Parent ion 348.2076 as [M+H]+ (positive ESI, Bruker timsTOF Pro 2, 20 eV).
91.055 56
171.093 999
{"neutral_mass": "347.1998", "candidate_formulas": "C22H25N3O (+1.6 ppm), C20H30NO2P (-3.1 ppm), C19H29N3OS (-8.1 ppm), C13H28F3N3O4 (-8.3 ppm), C15H30N3O4P (+8.4 ppm); 27 CHNOPSFCl formulas within 10 ppm", "formula": "C22H25N3O", "fragments": "171.093 C11H11N2+, 91.055 C7H7+", "diagnostic_ions": "91.055 = benzyl/tropylium", "smiles": "c1ccc(Cn2cc(CNCC3CCOC3c3ccccc3)cn2)cc1"}
